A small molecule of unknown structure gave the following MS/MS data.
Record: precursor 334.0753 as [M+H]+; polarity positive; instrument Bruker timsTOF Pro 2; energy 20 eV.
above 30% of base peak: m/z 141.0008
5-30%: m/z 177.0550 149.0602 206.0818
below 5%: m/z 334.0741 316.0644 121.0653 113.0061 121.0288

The [M+H]+ assignment implies a neutral mass of 334.0753 - 1.0073 = 333.0680 Da.
Searched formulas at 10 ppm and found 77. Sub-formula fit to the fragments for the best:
C9H15N7O3S2 +0.7 ppm, 100%
C11H10F3N5O4 -1.4 ppm, 100%
C14H9F2N5O3 +2.0 ppm, 100%
C16H15NO5S +2.8 ppm, 100%
C9H15N7O3S2 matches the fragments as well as C16H15NO5S; still, the formula is C16H15NO5S (+2.8 ppm, RDBE 10).
Observed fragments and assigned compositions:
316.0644 C16H14NO4S+, loss of water (H2O)
206.0818 C11H12NO3+, loss of C5H4O2S
177.0550 C10H9O3+, loss of C6H7NO2S
149.0602 C9H9O2+, loss of C7H7NO3S
141.0008 C6H5O2S+, loss of C10H11NO3
Cleavage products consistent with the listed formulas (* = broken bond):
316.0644 *C(=O)c1ccc(CNC(=O)C2Oc3ccccc3OC2C)s1
206.0818 *CNC(=O)C1Oc2ccccc2OC1C
177.0550 *C(=O)C1Oc2ccccc2OC1C
149.0602 *C1Oc2ccccc2OC1C
ID: C(NC(=O)C1Oc2ccccc2OC1C)c1ccc(C(=O)O)s1  FORMULA: C16H15NO5S
